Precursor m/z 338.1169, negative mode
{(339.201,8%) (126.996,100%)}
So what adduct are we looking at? [M-H]-
What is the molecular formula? C17H22ClNO4
Structure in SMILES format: c1cc(OCCN2CCOC(C)(C3CC3)C2)c(Cl)cc1C(=O)O
Instrument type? Bruker timsTOF Pro 2
CE: 40 eV
Collision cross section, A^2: 201.5
